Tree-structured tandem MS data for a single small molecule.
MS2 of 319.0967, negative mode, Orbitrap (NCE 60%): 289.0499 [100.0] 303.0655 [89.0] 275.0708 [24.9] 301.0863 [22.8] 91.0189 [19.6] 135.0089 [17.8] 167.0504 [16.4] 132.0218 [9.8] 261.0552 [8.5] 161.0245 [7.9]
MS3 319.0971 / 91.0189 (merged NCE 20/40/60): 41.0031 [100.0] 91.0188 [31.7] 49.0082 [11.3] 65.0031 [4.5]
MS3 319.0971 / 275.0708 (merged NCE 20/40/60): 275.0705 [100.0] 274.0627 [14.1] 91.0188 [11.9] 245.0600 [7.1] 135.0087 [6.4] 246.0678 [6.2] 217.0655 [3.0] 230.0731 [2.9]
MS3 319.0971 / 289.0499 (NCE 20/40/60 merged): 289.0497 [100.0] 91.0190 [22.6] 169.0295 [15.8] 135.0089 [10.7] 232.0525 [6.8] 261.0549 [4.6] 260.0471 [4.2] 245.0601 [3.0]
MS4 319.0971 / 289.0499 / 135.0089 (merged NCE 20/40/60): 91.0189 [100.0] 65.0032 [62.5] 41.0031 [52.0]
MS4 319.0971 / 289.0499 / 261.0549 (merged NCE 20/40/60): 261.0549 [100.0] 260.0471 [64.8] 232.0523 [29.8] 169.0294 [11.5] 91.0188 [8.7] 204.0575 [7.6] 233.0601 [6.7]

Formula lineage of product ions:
C20H15O4-, minus C14H12O3 gives C6H3O-
C20H15O4-, minus C2H4O gives C18H11O3-
C20H15O4-, minus C2H6 gives C18H9O4-, minus CO gives C17H9O3-
Which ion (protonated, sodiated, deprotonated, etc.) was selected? [M-H]-. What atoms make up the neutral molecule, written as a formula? C20H16O4. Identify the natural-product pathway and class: Shikimates and Phenylpropanoids > Isoflavonoids. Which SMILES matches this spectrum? CC1(C)C=Cc2cc(-c3coc4cc(O)ccc4c3=O)ccc2O1. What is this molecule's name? Corylin. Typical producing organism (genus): Cullen.
